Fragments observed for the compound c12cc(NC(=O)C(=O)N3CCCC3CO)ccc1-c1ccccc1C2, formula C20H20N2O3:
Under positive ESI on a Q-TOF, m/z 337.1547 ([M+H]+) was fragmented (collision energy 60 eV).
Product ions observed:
   ProductMz          int   assignment
--------------------------------------
    180.0811          100     C13H10N+
     84.0811           78      C5H10N+
    153.0702           73       C12H9+
    165.0704           60       C13H9+
    152.0625           24       C12H8+
     67.0548           21        C5H7+
    182.0958           17     C13H12N+
     82.0656           14       C5H8N+
     85.0650           13       C5H9O+
    167.0745            8      C12H9N+
    100.0759            7     C5H10NO+
    128.0708            7    C6H10NO2+
    111.0441            6      C6H7O2+
    102.0916            6     C5H12NO+
     85.0291            4      C4H5O2+
    112.0741            3     C6H10NO+
Ion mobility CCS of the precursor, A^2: 188.4
